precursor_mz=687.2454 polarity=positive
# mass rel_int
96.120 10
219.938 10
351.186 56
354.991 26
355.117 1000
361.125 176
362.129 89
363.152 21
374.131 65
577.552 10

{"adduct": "[2M+Na]+", "formula": "C19H16N4O2", "instrument": "Bruker timsTOF Pro 2", "collision_energy": "40 eV", "ccs": "252.8"}
